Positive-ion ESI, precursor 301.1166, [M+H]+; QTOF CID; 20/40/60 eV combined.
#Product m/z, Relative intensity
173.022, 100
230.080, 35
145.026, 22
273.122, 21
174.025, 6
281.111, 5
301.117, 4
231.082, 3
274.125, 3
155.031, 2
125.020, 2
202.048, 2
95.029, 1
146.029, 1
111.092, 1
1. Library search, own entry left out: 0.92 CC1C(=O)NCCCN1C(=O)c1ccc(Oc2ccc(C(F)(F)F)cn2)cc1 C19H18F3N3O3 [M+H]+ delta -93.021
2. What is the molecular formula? C14H15F3N2O2
3. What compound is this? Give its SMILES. c1(C(=O)N2CCCNC(=O)C2C)cccc(C(F)F)c1F
